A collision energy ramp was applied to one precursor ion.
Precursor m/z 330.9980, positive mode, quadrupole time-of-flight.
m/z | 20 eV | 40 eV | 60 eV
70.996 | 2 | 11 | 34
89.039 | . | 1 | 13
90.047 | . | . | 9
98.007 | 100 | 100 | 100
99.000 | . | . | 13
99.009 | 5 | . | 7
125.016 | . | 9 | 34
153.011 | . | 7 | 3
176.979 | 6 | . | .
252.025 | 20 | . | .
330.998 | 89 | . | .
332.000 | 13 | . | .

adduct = [M+H]+
fragments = 125.016 C7H6Cl+, 99.000 C5H4Cl+, 98.007 C4H4NS+, 89.039 C7H5+
formula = C12H11ClN2O3S2
smiles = O=S(=O)(NCc1cscn1)c1cc(Cl)cc2c1OCC2
